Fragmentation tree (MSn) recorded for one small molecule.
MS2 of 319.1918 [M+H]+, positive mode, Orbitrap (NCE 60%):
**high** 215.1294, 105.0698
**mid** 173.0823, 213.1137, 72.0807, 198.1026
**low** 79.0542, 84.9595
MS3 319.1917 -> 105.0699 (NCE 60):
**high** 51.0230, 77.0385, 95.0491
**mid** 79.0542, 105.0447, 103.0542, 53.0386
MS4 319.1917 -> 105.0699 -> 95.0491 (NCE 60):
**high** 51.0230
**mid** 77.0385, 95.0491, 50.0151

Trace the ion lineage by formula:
C20H23N4+ -(C12H14N4)-> C8H9+
Formula: C20H22N4
Name: importazole
Smiles: n1c(N2CCCC2)nc(NC(C)c2ccccc2)c2ccccc12
